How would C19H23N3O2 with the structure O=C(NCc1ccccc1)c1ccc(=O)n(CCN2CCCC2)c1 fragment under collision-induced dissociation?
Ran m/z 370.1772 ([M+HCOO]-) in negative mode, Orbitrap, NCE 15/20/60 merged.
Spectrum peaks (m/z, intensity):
• 44.9976	1.000
• 92.0499	0.030
• 94.0292	0.173
• 120.0448	0.069
• 184.0758	0.042
• 191.1180	0.029
• 227.0817	0.034
• 324.1717	0.923
• 370.1772	0.034
